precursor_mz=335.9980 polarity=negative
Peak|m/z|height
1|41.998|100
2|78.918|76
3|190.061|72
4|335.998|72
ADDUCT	[M-H]-
FORMULA	C13H12BrN3O3
FRAGMENTS	190.061 C9H8N3O2-; 78.918 Br-; 41.998 CNO-
DIAGNOSTIC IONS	78.918 = bromide; 41.998 = cyanate
SMILES	O=C(NCCNC(=O)c1ccc(Br)o1)c1cccnc1
NAME	N-(2-{[(5-bromofuran-2-yl)carbonyl]amino}ethyl)pyridine-3-carboxamide
INSTRUMENT	Orbitrap ID-X
COLLISION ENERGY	20% (normalized)
